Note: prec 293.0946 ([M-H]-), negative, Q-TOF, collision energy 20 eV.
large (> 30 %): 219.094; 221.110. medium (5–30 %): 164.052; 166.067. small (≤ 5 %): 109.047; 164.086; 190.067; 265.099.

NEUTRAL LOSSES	CO (carbon monoxide) to 265.099
FORMULA	C14H15FN2O4
SMILES	Cc1cc(C(=O)N2CCN(C(=O)C(=O)O)CC2)ccc1F
